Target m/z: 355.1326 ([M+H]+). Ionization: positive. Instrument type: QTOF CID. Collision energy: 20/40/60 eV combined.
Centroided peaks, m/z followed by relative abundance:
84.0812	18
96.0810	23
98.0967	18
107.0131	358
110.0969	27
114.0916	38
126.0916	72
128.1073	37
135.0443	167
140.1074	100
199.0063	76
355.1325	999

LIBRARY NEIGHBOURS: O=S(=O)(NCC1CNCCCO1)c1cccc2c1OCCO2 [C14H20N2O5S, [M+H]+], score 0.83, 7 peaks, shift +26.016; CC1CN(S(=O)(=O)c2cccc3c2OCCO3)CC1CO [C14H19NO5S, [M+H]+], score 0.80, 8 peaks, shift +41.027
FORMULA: C16H22N2O5S
PRECURSOR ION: C16H23N2O5S+
GROUPS: tertiary amine; sulfonamide; benzene ring; morpholine
SMILES: O=S(=O)(NCC1CN(C2CC2)CCO1)c1cccc2c1OCCO2
NAME: N-[(4-cyclopropylmorpholin-2-yl)methyl]-2,3-dihydro-1,4-benzodioxine-5-sulfonamide
